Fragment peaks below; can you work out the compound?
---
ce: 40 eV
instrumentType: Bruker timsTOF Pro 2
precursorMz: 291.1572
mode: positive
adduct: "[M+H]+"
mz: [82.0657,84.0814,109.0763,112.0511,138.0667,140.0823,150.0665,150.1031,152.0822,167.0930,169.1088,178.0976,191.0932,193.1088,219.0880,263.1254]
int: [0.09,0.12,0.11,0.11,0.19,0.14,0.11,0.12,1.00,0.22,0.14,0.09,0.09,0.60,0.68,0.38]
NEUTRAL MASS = 290.1491
PRECURSOR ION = C13H19N6O2+
FRAGMENTS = 263.1254 C11H15N6O2+, 167.0930 C7H11N4O+, 152.0822 C7H10N3O+, 140.0823 C6H10N3O+, 138.0667 C6H8N3O+
NEUTRAL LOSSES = C2H4 (ethylene) to 263.1254
DIAGNOSTIC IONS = 84.0814 = tetrahydropyridinium (piperidine type)
FORMULA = C13H18N6O2
RDBE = 8
GROUPS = aniline nitrogen; piperidine; pyrimidine
SMILES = CCOc1cc(N2CCCC(c3nc(=O)[nH][nH]3)C2)ncn1
NAME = 5-[1-(6-ethoxypyrimidin-4-yl)piperidin-3-yl]-2,3-dihydro-1H-1,2,4-triazol-3-one
